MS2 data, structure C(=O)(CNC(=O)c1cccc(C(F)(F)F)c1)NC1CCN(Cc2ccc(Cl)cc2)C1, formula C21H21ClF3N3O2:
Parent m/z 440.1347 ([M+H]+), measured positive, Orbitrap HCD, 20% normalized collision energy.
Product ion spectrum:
# >30%
125.0147,211.0994,440.1347
# 5-30%
68.0490,85.0755,194.0728,221.0837
# <5%
230.0416
